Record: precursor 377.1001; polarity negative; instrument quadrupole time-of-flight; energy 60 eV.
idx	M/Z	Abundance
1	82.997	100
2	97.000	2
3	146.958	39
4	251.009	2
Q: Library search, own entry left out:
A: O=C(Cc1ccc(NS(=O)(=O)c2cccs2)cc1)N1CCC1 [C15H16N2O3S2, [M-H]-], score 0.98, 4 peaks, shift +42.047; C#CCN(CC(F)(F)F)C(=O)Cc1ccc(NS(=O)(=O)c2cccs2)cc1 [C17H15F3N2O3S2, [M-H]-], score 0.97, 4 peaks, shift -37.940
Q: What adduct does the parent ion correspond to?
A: [M-H]-
Q: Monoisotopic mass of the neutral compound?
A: 378.1072
Q: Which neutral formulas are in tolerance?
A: C18H22N2O3S2 (+0.5 ppm), C19H15FN6S (+2.9 ppm), C12H24FO10P (-4.6 ppm), C12H22Cl2F2N4O3 (+9.7 ppm); 149 CHNOPSFCl formulas within 10 ppm
Q: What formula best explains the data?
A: C18H22N2O3S2
Q: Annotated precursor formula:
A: C18H21N2O3S2-
Q: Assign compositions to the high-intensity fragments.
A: 146.958 C4H3O2S2-; 82.997 C4H3S-
Q: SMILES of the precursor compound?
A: C=C(C)CN(CC)C(=O)Cc1ccc(NS(=O)(=O)c2cccs2)cc1
Q: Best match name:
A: N-ethyl-N-(2-methylprop-2-en-1-yl)-2-[4-(thiophene-2-sulfonamido)phenyl]acetamide
